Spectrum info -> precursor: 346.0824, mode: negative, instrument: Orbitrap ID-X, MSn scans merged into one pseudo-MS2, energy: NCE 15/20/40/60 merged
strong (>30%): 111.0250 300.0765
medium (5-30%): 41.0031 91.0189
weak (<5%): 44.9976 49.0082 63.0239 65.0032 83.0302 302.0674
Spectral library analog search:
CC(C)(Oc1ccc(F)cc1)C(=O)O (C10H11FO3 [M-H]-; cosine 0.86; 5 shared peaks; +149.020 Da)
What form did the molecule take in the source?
[M+HCOO]-
Empirical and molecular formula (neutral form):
C13H11F4N3O
For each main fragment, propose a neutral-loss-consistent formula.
300.0765 C13H10F4N3O-; 111.0250 C6H4FO-; 91.0189 C6H3O-; 63.0239 C5H3-; 41.0031 C2HO-
Neutral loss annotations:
CH2O2 (formic acid from the adduct) to 300.0765
Q: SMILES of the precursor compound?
Fc1ccc(OCCNc2cc(C(F)(F)F)ncn2)cc1
What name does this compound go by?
N-[2-(4-fluorophenoxy)ethyl]-6-(trifluoromethyl)pyrimidin-4-amine
